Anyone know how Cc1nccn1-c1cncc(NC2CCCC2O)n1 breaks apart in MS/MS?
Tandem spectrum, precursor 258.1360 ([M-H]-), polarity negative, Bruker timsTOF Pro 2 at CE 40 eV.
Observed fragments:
81.0459 31 <C4H5N2->
92.0254 4 <C4H2N3->
106.0411 6 <C5H4N3->
147.0654 3
174.0789 100 <C8H8N5->
230.1409 3 <C12H16N5->
CCS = 160.5
